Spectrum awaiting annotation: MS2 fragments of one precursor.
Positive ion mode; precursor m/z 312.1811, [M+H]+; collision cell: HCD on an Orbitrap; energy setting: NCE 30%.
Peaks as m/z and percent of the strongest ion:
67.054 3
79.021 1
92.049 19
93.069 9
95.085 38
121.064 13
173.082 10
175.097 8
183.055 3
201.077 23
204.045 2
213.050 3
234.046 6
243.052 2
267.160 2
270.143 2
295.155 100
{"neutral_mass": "311.1746", "formula": "C17H21N5O", "rdbe": "10", "smiles": "NC1CC2CC(C(=O)Nc3cnn(Cc4cccnc4)c3)CC12"}
